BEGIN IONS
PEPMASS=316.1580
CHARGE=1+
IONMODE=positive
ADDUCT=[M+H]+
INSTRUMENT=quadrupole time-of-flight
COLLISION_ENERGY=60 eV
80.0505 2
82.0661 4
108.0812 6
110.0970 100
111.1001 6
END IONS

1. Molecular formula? C16H18FN5O
2. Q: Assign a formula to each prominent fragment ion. 110.0970 C7H12N+, 108.0812 C7H10N+, 82.0661 C5H8N+
3. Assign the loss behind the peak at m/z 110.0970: C9H7FN4O
4. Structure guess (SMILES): O=C(Nc1ccn(-c2ncccc2F)n1)C12CCCN1CCC2
5. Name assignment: N-[1-(3-fluoropyridin-2-yl)-1H-pyrazol-3-yl]-hexahydro-1H-pyrrolizine-7a-carboxamide
